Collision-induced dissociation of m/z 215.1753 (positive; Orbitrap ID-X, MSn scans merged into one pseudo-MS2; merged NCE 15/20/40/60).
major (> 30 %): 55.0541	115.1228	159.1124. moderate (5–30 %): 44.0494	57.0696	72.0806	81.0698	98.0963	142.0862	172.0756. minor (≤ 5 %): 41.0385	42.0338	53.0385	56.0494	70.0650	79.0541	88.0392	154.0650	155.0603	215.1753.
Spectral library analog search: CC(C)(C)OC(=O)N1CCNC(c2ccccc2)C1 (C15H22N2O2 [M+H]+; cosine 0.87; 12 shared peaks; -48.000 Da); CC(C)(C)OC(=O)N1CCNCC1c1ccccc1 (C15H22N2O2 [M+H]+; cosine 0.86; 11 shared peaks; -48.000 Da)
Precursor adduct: [M+H]+
Possible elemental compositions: C11H22N2O2 (-0.5 ppm)
Anyone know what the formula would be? C11H22N2O2
What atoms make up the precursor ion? C11H23N2O2+
Key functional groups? secondary amine; carbamate; piperazine
SMILES: CC1(C)CN(C(=O)OC(C)(C)C)CCN1
